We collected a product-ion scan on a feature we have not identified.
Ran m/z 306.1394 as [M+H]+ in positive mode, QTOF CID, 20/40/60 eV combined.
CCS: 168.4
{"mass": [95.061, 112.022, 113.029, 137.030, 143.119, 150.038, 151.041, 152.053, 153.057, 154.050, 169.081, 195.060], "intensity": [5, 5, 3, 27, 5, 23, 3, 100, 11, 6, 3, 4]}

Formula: C14H19N5OS
Smiles: Cc1csc(C(NC(=O)NCc2ccnn2C)C2CC2)n1
Name: 3-[cyclopropyl(4-methyl-1,3-thiazol-2-yl)methyl]-1-[(1-methyl-1H-pyrazol-5-yl)methyl]urea
